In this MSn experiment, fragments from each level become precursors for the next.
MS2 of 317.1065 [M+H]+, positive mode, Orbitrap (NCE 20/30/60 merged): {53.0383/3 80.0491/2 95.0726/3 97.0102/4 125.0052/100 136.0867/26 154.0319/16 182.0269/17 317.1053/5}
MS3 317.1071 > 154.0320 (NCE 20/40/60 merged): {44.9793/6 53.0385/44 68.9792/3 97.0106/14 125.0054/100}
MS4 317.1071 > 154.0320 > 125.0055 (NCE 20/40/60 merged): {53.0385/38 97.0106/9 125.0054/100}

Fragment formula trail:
C15H17N4O2S+ -(C8H9N3O)-> C7H8NOS+ -(CH3N)-> C6H5OS+
Chemical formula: C15H16N4O2S
Enter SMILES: CCn1cccc1-c1noc(CNC(=O)c2sccc2C)n1
